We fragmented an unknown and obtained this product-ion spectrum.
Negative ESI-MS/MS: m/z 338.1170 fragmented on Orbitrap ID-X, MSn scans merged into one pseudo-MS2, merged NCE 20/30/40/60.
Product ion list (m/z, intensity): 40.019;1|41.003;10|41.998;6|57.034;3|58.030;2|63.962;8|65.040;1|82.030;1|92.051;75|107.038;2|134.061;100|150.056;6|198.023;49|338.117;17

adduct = [M-H]-
formula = C15H21N3O4S
smiles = CC(=O)Nc1ccc(S(=O)(=O)NNC(=O)C2CCCCC2)cc1
